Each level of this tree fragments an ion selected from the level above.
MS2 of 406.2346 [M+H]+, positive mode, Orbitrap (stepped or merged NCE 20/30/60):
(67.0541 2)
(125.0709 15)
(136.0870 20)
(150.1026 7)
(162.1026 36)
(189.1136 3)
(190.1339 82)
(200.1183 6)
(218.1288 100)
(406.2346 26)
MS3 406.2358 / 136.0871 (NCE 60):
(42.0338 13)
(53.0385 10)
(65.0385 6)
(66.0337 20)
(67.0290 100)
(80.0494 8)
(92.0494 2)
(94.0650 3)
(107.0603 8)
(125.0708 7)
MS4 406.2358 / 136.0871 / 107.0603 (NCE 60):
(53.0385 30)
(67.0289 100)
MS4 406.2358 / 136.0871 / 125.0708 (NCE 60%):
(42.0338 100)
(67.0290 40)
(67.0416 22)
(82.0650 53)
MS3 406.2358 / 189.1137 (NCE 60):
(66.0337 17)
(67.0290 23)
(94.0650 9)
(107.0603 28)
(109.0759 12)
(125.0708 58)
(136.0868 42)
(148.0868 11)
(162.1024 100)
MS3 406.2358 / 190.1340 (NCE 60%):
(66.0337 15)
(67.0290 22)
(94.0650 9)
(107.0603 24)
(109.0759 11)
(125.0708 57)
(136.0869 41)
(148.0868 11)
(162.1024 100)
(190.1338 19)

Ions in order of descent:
C22H28N7O+, minus C15H18N4O gives C7H10N3+, minus CH3N gives C6H7N2+
C22H28N7O+, minus C12H15N3O gives C10H13N4+
C22H28N7O+, minus C11H12N4O gives C11H16N3+
Question: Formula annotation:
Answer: C22H27N7O
Question: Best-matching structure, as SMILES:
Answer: Cc1cc(C)nc(N2CCCC(C(=O)Nc3n[nH]c(CCc4ccccc4)n3)C2)n1
Question: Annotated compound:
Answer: 1-(4,6-dimethylpyrimidin-2-yl)-N-[3-(2-phenylethyl)-1H-1,2,4-triazol-5-yl]piperidine-3-carboxamide
